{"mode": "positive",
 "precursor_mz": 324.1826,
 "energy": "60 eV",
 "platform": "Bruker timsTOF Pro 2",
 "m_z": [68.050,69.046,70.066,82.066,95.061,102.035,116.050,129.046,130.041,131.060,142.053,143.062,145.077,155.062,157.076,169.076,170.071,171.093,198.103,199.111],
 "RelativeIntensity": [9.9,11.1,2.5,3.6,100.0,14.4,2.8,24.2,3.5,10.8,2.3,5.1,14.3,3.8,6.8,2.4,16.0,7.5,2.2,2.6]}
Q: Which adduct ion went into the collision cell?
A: [M+H]+
Q: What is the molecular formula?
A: C18H21N5O
Q: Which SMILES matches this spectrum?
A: C(#N)c1ccc(N2CCCN(C(=O)C(C)n3cccn3)CC2)cc1
Q: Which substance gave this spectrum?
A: 4-{4-[2-(1H-pyrazol-1-yl)propanoyl]-1,4-diazepan-1-yl}benzonitrile
